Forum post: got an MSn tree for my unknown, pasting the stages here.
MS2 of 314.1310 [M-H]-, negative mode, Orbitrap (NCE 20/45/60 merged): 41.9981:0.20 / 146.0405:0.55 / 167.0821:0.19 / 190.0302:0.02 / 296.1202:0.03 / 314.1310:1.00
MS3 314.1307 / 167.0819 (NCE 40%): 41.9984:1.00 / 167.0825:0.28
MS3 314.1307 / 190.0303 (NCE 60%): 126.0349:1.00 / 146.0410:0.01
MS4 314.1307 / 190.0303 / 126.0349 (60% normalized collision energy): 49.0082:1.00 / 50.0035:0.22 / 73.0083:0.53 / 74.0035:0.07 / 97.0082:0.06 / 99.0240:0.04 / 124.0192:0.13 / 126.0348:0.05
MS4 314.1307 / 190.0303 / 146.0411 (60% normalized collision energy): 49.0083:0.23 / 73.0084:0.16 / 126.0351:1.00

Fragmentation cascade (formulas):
C17H17FN3O2-, minus C9H6FN gives C8H11N2O2-
1. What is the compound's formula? C17H18FN3O2
2. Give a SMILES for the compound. c1c(C(=O)NC2(C(N)=O)CCCCC2)cnc2ccc(F)cc12
